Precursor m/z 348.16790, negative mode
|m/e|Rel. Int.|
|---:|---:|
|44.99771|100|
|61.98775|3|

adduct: [M+HCOO]-
neutral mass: 303.1695
candidate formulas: C7H23ClFN9O (-0.4 ppm), C15H21N5O2 (+0.6 ppm), C15H29NOS2 (+2.1 ppm), C13H26N3O3P (-4.9 ppm); 10 CHNOPSFCl formulas within 5 ppm
formula: C15H21N5O2
precursor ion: C16H22N5O4-
groups: amide; lactam; piperazine; pyrimidine
smiles: N1C(=O)CCCC1C(=O)N1CCN(c2ccnc(C)n2)CC1
instrument: Orbitrap ID-X
collision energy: 60% (normalized)
